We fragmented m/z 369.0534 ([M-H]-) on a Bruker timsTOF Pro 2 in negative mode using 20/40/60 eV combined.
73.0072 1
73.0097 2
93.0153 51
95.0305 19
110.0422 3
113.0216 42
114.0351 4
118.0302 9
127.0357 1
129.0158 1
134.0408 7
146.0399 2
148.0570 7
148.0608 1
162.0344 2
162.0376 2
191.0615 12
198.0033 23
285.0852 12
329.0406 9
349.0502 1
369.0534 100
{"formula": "C16H13F3N2O3S", "smiles": "O=C1C(NS(=O)(=O)c2c(F)cccc2F)CCN1c1ccccc1F"}
